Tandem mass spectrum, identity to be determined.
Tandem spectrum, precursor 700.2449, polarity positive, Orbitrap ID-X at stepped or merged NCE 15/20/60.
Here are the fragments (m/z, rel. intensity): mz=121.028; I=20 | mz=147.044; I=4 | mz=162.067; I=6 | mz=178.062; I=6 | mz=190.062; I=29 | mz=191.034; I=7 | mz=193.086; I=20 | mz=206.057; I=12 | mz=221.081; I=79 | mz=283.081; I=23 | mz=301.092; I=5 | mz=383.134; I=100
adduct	[M+NH4]+
formula	C31H38O17
name	Tenuifoliside A
smiles	COc1cc(C=CC(=O)OC2C(O)C(CO)OC2(CO)OC2OC(COC(=O)c3ccc(O)cc3)C(O)C(O)C2O)cc(OC)c1OC
main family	Polygalaceae
